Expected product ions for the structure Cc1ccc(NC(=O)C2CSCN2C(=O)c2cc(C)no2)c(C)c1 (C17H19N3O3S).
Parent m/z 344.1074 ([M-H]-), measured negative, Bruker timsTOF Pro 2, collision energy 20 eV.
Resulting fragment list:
- +++ (> 30 %): 206.0647, 215.0829
- ++ (5–30 %): 151.0513, 169.0084, 298.1204, 344.1079
- + (≤ 5 %): 84.9763, 165.0306
CCS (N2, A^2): 182.0
